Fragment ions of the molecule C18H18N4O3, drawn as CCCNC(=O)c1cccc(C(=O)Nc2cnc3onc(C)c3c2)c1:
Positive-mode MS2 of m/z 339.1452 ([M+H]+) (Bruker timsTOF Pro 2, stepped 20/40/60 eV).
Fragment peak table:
Strong [30-100%]: 280.073 [C15H10N3O3+] | Medium [5-30%]: 92.050 [C6H6N+] 120.045 [C7H6NO+] 156.046 [C10H6NO+] 184.041 190.087 [C11H12NO2+] 225.067 339.145 [C18H19N4O3+] | Weak [0-5%]: 104.026 [C5H2N3+] 128.050 [C9H6N+] 133.030 [C8H5O2+] 197.072
